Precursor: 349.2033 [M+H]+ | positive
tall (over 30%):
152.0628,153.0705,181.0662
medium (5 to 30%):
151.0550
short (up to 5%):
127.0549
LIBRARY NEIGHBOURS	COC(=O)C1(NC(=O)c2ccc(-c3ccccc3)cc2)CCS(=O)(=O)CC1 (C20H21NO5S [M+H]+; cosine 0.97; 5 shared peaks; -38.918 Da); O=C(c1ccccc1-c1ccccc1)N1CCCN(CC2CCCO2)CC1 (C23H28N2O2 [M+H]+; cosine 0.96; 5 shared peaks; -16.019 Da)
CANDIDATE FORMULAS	C21H24N4O (+2.9 ppm), C16H30FN2O3P (-5.1 ppm), C10H24N10O4 (-6.2 ppm); 32 CHNOPSFCl formulas within 10 ppm
FORMULA	C21H24N4O
FRAGMENTS	181.0662 C13H9O+, 153.0705 C12H9+, 152.0628 C12H8+, 151.0550 C12H7+
RDBE	12
GROUPS	amide; tertiary amine; benzene ring; pyrazole
SMILES	CN(C)C(CNC(=O)c1ccc(-c2ccccc2)cc1)c1cnn(C)c1
NAME	N-[2-(dimethylamino)-2-(1-methyl-1H-pyrazol-4-yl)ethyl]-[1,1'-biphenyl]-4-carboxamide
INSTRUMENT	Bruker timsTOF Pro 2
COLLISION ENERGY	60 eV
CCS	195.9
